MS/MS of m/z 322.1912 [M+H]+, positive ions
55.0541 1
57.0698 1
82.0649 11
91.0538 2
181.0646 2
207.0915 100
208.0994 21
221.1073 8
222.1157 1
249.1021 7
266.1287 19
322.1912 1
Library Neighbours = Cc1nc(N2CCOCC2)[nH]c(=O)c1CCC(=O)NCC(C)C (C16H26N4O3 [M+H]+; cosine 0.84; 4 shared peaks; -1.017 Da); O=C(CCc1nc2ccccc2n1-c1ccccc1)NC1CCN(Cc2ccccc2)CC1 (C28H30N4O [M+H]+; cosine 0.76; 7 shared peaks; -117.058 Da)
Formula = C20H23N3O
Fragments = 266.1287 C16H16N3O+; 249.1021 C16H13N2O+; 221.1073 C15H13N2+; 208.0994 C14H12N2+; 207.0915 C14H11N2+; 82.0649 C5H8N+
Neutral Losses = C4H8 (butene) to 266.1287
Smiles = CC(C)(C)NC(=O)CCc1ccc2nc(-c3ccccc3)[nH]c2c1
Instrument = Orbitrap ID-X
Collision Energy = 60% (normalized)
